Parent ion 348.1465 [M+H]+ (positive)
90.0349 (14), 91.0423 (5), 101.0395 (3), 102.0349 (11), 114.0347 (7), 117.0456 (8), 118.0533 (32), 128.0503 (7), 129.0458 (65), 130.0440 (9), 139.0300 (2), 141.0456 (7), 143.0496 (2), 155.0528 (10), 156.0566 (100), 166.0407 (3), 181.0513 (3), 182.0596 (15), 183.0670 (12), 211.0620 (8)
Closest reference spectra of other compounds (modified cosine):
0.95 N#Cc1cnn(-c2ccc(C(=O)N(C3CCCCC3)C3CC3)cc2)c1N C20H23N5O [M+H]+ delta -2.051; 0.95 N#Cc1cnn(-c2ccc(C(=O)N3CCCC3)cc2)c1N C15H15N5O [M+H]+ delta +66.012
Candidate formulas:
C14H20F3N5S (+0.2 ppm), C19H17N5O2 (+2.9 ppm), C13H24F3NO4S (+4.1 ppm), C17H27Cl2NO2 (-7.7 ppm); 63 CHNOPSFCl formulas within 10 ppm
Determine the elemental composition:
C19H17N5O2
Substructures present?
amide, methoxy, nitrile, benzene ring, pyrazole
SMILES:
COc1ccc(C)cc1NC(=O)c1ccc(-n2ncc(C#N)c2N)cc1
Annotated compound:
4-(5-amino-4-cyano-1H-pyrazol-1-yl)-N-(2-methoxy-5-methylphenyl)benzamide
Which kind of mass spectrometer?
Bruker timsTOF Pro 2
CE:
60 eV
Collision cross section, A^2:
192.4
